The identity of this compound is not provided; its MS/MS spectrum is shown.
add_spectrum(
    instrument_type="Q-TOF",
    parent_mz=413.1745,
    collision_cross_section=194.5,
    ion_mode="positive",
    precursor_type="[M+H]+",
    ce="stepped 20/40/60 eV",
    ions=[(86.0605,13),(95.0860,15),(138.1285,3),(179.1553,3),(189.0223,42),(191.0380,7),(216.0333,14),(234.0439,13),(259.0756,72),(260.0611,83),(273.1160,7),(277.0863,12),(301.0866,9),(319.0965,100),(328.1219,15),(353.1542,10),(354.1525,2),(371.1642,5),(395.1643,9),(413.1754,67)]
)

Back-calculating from [M+H]+, 413.1745 - 1.0073 yields a neutral mass of 412.1672 Da.
Elemental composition C22H25ClN4O2 (+1.5 ppm, RDBE 12), picked from 141 formulas within 10 ppm.
Annotated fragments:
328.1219 C18H19ClN3O+, loss of C4H7NO
319.0965 C15H16ClN4O2+, loss of C7H10
260.0611 C13H11ClN3O+, loss of C9H15NO
189.0223 C10H6ClN2+, loss of C12H20N2O2
95.0860 C7H11+, loss of C15H15ClN4O2
This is 1-{4-[2-(4-chlorophenyl)pyrimidine-4-carbonyl]-1,4-diazaspiro[5.5]undecan-1-yl}ethan-1-one (C22H25ClN4O2): CC(=O)N1CCN(C(=O)c2ccnc(-c3ccc(Cl)cc3)n2)CC12CCCCC2
